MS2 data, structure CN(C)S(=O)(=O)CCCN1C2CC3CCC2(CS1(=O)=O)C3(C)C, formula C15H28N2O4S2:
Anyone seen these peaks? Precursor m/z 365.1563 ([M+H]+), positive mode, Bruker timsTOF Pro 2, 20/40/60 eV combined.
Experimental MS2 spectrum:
#1 365.157 100 "C15H29N2O4S2+"
#2 135.117 94 "C10H15+"
#3 107.086 77 "C8H11+"
#4 93.070 51 "C7H9+"
#5 91.055 31 "C7H7+"
#6 79.054 21 "C6H7+"
#7 320.099 19 "C13H22NO4S2+"
#8 77.039 18 "C6H5+"
#9 301.195 18 "C15H29N2O2S+"
#10 256.137 16 "C13H22NO2S+"
#11 228.105 15 "C11H18NO2S+"
#12 150.059 13 "C5H12NO2S+"
#13 108.012 11 "C2H6NO2S+"
#14 199.079 11 "C10H15O2S+"
#15 105.070 10 "C8H9+"
#16 134.027 9 "C4H8NO2S+"
#17 109.102 8 "C8H13+"
#18 167.085 6
#19 122.028 5 "C3H8NO2S+"
#20 164.144 5 "C11H18N+"
